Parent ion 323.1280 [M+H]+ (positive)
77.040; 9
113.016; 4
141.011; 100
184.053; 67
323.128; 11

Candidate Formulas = C15H19ClN4O2 (+3.3 ppm), C13H15FN6O3 (+5.5 ppm), C14H23ClO6 (+7.5 ppm); 59 CHNOPSFCl formulas within 10 ppm
Formula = C15H19ClN4O2
Precursor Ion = C15H20ClN4O2+
Smiles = CN(Cc1cc(O)ccc1Cl)Cc1nnc2n1CCOCC2
Name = 4-chloro-3-{[methyl({5H,6H,8H,9H-[1,2,4]triazolo[4,3-d][1,4]oxazepin-3-yl}methyl)amino]methyl}phenol
Instrument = Bruker timsTOF Pro 2
Collision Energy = stepped 20/40/60 eV
Ccs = 167.5
